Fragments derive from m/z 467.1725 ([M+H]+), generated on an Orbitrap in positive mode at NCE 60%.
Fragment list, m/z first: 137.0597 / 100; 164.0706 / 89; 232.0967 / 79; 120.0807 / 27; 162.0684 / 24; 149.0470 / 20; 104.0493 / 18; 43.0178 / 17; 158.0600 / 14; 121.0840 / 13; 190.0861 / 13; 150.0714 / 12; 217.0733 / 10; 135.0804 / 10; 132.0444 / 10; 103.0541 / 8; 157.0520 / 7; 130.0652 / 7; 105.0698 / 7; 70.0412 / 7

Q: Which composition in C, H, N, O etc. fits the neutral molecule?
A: C24H23FN4O5
Q: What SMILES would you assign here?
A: COc1cccc(-c2nc(COC(=O)c3nnn(-c4ccc(C)c(F)c4)c3C)c(C)o2)c1OC
